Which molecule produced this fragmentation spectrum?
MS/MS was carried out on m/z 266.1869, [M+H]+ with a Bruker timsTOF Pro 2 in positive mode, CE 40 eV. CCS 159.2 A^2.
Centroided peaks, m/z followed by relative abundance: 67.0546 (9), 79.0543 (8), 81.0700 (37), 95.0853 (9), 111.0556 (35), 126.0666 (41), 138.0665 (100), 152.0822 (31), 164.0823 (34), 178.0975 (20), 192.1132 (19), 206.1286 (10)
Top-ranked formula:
C14H23N3O2
Structure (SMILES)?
CC(C)C1(CO)CCCN(c2nccn(C)c2=O)C1
